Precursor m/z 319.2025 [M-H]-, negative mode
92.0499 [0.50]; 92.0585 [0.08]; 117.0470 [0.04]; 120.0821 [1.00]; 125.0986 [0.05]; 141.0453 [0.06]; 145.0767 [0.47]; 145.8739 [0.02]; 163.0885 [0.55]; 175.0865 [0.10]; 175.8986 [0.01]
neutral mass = 320.2100
formula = C18H28N2O3
groups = amide; alcohol
smiles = CC(C)(CNC(=O)c1cc2c([nH]1)CCCC2)C1(O)CCOCC1
instrument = Bruker timsTOF Pro 2
collision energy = 60 eV
ccs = 191.7
